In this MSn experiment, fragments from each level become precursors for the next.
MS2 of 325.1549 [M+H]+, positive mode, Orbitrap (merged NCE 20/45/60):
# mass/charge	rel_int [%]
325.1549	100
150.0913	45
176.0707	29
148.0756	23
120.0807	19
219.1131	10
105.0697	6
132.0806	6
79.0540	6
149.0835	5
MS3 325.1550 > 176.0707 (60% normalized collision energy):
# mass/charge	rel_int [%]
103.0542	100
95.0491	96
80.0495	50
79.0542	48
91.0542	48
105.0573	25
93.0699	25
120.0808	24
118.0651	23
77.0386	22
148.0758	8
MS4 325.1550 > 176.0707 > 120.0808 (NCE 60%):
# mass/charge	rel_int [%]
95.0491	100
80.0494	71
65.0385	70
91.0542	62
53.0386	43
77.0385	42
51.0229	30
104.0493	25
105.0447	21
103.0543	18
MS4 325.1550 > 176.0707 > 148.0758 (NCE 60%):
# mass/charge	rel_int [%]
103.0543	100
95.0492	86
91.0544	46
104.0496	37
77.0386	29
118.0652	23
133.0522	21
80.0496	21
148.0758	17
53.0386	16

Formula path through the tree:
C19H21N2O3+ -(C9H11NO)-> C10H10NO2+ -(C2O2)-> C8H10N+
C19H21N2O3+ -(C9H11NO)-> C10H10NO2+ -(CO)-> C9H10NO+
formula: C19H20N2O3
smiles: O=C(c1cc(=O)[nH]c2c1CCCC2)N1CCOc2ccccc2C1
